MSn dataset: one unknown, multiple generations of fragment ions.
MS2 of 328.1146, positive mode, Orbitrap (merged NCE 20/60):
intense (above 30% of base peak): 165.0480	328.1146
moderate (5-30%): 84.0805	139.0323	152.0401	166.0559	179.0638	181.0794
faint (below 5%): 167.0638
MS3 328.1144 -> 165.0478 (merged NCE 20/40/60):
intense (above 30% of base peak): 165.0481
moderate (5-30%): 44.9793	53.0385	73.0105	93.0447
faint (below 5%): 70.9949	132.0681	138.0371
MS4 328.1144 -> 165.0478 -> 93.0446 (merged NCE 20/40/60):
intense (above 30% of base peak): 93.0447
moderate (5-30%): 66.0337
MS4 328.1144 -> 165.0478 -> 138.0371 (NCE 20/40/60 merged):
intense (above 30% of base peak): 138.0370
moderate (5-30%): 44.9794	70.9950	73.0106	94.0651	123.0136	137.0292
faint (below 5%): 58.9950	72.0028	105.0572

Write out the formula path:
C14H22N3O2S2+ -(C6H13NO2S)-> C8H9N2S+ -(CHN)-> C7H8NS+
Q: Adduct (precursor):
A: [M+H]+
Q: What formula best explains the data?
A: C14H21N3O2S2
Q: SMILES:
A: Cc1cn2c(S(=O)(=O)N3CCCCC3)c(C(C)C)nc2s1
Q: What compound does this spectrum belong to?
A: 1-{[2-METHYL-6-(PROPAN-2-YL)IMIDAZO[2,1-B][1,3]THIAZOL-5-YL]SULFONYL}PIPERIDINE
